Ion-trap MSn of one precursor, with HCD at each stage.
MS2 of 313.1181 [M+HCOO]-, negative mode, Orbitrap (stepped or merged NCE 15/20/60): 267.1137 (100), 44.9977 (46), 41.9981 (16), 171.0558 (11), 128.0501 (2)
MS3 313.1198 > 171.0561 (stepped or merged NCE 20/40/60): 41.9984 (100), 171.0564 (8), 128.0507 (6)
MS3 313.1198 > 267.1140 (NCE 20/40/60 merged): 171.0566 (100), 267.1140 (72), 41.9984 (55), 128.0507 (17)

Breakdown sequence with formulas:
C17H17N2O4- -(C7H10O3)-> C10H7N2O-
C17H17N2O4- -(CH2O2)-> C16H15N2O2-
1. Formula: C16H16N2O2
2. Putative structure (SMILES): O=C(NC1C=CC(CO)C1)c1cccc2cnccc12
